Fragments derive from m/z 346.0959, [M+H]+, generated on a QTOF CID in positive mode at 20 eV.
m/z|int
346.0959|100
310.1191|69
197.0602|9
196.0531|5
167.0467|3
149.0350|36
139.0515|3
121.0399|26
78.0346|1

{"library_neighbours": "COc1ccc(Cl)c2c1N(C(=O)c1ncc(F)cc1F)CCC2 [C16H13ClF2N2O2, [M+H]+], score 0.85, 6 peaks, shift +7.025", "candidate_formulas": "C17H16ClN3O3 (+1.8 ppm), C13H9F2N9O (-3.4 ppm), C11H23NO7S2 (-8.6 ppm); 86 CHNOPSFCl formulas within 10 ppm", "formula": "C17H16ClN3O3", "groups": "amide; methoxy; benzene ring; pyridine; aryl chloride", "name": "6-(5-chloro-8-methoxy-1,2,3,4-tetrahydroquinoline-1-carbonyl)pyridine-3-carboxamide", "smiles": "COc1ccc(Cl)c2c1N(C(=O)c1ccc(C(N)=O)cn1)CCC2"}
